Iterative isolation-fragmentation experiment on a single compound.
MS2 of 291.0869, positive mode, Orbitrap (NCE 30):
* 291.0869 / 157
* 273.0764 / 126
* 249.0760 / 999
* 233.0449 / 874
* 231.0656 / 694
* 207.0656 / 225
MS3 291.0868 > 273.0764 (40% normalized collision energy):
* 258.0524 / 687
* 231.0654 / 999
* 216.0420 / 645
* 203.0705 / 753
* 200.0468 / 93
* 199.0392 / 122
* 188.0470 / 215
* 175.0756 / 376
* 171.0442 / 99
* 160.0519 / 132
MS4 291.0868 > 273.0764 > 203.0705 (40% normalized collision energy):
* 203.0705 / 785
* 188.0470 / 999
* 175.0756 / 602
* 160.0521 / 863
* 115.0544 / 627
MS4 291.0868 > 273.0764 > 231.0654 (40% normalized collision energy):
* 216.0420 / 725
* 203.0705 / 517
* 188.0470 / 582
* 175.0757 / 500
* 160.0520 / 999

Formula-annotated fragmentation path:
C15H15O6+ -(H2O)-> C15H13O5+ -(C3H2O2)-> C12H11O3+
C15H15O6+ -(H2O)-> C15H13O5+ -(C2H2O)-> C13H11O4+
ADDUCT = [M+H]+
FORMULA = C15H14O6
SMILES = c12cc(O)cc(OC)c1c(O)c1c(c2)OC(C)(O)CC1=O
NAME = O8-Demethylfonsecin B
